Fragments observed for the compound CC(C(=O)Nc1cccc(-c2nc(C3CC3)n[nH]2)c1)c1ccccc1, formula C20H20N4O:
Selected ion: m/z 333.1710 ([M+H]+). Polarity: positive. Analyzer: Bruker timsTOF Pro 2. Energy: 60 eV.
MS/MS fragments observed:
77.040=21 <C6H5+>;79.055=21 <C6H7+>
92.050=7 <C6H6N+>;103.055=23 <C8H7+>
105.071=100 <C8H9+>;107.061=5
119.061=23;172.087=5 <C10H10N3+>
173.096=27;199.098=6 <C11H11N4+>
200.106=10;201.114=13 <C11H13N4+>
CCS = 192.3
